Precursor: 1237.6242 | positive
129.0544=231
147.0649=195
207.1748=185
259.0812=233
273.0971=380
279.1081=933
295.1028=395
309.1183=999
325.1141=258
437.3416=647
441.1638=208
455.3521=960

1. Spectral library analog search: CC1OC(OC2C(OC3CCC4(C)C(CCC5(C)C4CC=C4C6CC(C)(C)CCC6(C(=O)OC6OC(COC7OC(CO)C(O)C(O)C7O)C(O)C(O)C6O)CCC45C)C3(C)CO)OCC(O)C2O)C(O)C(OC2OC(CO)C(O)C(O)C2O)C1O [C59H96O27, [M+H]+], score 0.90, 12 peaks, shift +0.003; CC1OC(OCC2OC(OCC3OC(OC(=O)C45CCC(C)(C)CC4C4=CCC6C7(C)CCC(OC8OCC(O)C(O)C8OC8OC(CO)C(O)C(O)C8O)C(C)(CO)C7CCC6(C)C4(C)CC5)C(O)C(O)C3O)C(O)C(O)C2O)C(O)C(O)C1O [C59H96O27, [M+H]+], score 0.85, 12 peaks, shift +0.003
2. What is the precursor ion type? [M+H]+
3. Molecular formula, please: C59H96O27
4. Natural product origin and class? Terpenoids; Triterpenoids; Oleanane triterpenoids
5. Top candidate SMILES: CC1OC(OC2C(CO)OC(OCC3OC(OC(=O)C45CCC(C)(C)CC4C4=CCC6C7(C)CCC(OC8OCC(O)C(OC9OC(CO)C(O)C(O)C9O)C8O)C(C)(CO)C7CCC6(C)C4(C)CC5)C(O)C(O)C3O)C(O)C2O)C(O)C(O)C1O
6. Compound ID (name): leiyemudanoside B
7. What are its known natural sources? Akebia trifoliata, Akebia quinata
8. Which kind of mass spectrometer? Orbitrap ID-X
9. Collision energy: NCE 15
